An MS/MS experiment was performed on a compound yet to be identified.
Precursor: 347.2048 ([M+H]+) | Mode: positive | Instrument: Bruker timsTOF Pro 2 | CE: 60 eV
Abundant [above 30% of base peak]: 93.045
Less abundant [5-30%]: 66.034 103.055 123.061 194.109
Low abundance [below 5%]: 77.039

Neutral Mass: 346.1969
Precursor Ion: C19H25F2N4+
Fragments: 123.061 C8H8F+, 93.045 C5H5N2+, 66.034 C4H4N+
Diagnostic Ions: 77.039 = phenyl
Formula: C19H24F2N4
Rdbe: 9
Groups: tertiary amine; benzene ring; pyrrolidine; pyrimidine; aryl fluoride
Smiles: Cc1ccc(F)c(CN(C)CC2CC(F)CN2Cc2cncnc2)c1
